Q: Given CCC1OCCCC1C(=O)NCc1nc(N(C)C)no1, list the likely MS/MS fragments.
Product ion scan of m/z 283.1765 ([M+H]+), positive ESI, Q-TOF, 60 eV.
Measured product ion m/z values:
126.067   26 "C5H8N3O+"
114.067   54 "C4H8N3O+"
113.097   23 "C7H13O+"
95.086   100 "C7H11+"
91.055   26 "C7H7+"
79.055   21 "C6H7+"
71.061   56
71.050   39 "C4H7O+"
Collision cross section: 166.7
